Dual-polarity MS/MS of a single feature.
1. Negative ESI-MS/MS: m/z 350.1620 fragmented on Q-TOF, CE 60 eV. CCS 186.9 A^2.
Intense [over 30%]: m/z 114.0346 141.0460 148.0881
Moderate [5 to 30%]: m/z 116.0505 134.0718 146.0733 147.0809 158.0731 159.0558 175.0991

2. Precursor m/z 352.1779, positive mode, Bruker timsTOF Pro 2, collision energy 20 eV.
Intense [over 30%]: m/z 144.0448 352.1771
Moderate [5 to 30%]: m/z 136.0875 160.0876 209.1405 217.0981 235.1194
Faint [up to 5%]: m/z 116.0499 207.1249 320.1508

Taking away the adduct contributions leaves 351.1693 from 350.1620 as [M-H]-; 351.1706 from 352.1779 as [M+H]+.
1. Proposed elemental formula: C19H21N5O2
2. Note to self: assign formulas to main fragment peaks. from the [M+H]+ precursor, 235.1194 C11H15N4O2+, 217.0981 C12H13N2O2+, 209.1405 C10H17N4O+, 160.0876 C9H10N3+, 144.0448 C9H6NO+
3. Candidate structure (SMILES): COC1CC(c2nc(C3CC3)n[nH]2)N(C(=O)c2cccc3cc[nH]c23)C1
